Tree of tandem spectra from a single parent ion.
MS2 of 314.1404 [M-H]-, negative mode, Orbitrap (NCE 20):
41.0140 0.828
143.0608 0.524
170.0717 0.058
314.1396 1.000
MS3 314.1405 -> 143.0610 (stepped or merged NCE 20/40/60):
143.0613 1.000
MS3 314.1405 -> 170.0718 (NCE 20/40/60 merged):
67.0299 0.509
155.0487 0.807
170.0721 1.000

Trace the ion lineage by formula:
C19H16N5- -(C10H9N3)-> C9H7N2-
C19H16N5- -(C9H8N2)-> C10H8N3-
- Which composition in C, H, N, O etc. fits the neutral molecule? C19H17N5
- Please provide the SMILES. CC(N=C(NC#N)Nc1cccc2ncccc12)c1ccccc1
